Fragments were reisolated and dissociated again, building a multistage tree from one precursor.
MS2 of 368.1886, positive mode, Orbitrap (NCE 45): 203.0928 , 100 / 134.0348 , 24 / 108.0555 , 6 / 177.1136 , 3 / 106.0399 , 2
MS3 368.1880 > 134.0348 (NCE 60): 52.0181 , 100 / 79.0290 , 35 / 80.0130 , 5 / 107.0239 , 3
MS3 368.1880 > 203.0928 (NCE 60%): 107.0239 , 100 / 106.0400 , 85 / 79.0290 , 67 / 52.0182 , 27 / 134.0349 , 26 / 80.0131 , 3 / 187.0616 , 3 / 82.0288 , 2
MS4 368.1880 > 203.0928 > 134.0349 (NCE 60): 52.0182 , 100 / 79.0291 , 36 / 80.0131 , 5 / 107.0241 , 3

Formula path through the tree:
C20H23FN5O+ -(C10H12FN)-> C10H11N4O+
What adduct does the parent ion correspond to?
[M+H]+
Predicted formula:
C20H22FN5O
Any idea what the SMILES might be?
CC(C)c1nnc2ccc(NC(=O)NC3CC(c4cccc(F)c4)C3)cn12
Annotated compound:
1-[3-(propan-2-yl)-[1,2,4]triazolo[4,3-a]pyridin-6-yl]-3-[(1r,3r)-3-(3-fluorophenyl)cyclobutyl]urea
